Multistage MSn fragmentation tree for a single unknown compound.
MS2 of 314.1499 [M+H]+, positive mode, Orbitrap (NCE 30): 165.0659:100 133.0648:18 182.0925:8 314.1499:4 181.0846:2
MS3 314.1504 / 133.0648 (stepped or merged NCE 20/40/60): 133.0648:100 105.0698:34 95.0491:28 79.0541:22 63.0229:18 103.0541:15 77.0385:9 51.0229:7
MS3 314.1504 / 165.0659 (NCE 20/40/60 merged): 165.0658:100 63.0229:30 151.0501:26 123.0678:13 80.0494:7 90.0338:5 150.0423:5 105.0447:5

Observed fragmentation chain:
C17H20N3O3+, minus C8H11N3O2 gives C9H9O+
C17H20N3O3+, minus C9H11NO gives C8H9N2O2+
- Neutral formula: C17H19N3O3
- Annotated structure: c1ccc2c(c1)CC(O)C2NC(=O)NCc1ccnc(OC)c1
